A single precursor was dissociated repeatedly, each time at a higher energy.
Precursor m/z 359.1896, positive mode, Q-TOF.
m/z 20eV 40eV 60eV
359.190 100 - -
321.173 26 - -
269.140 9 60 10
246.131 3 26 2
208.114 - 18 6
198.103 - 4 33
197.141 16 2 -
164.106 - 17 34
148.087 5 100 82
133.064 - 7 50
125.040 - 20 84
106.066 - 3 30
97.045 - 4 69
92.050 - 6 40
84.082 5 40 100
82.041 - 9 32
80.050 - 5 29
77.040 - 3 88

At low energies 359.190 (C16H25F2N4O3+) dominates the spectrum; 84.082 (C5H10N+) does so at high energies.
Q: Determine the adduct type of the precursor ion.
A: [M+H]+
Q: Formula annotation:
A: C16H24F2N4O3
Q: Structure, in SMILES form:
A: COCc1n[nH]c(C2CCCCN2C(=O)C(F)(F)C2(O)CCCC2)n1
